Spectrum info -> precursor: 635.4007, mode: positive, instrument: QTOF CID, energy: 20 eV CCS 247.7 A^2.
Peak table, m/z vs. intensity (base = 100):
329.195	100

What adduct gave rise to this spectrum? [2M+Na]+. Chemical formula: C16H26N4O2. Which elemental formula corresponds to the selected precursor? C32H52N8NaO4+.
